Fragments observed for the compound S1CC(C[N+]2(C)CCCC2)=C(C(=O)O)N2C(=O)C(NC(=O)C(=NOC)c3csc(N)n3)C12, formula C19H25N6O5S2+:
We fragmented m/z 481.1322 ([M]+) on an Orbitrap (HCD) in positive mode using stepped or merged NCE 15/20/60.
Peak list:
- Intense: 86.096 [C5H12N+],125.004 [C4H3N3S+]
- Moderate: 167.027 [C7H7N2OS+],324.058 [C12H14N5O2S2+],126.012 [C4H4N3S+],112.021 [C5H6NS+],140.016 [C6H6NOS+],396.043 [C14H14N5O5S2+]
